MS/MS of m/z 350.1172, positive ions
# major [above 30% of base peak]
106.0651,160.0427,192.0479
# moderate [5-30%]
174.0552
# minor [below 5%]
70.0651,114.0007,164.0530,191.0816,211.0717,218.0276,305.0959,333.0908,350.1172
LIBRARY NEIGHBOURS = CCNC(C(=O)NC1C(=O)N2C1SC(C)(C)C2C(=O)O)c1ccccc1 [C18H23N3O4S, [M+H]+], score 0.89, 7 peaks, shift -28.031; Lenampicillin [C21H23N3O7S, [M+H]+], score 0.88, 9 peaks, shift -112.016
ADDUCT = [M+H]+
FORMULA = C16H19N3O4S
NP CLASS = Amino acids and Peptides / β-lactams / Penicillins
NAME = Ampicillin
SMILES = CC1(C)SC2C(NC(=O)C(N)c3ccccc3)C(=O)N2C1C(=O)O
REPORTED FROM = Streptomyces niveus, Streptomyces koyangensis, Streptomyces hygroscopicus and 1 more
INSTRUMENT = Orbitrap ID-X
COLLISION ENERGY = NCE 15
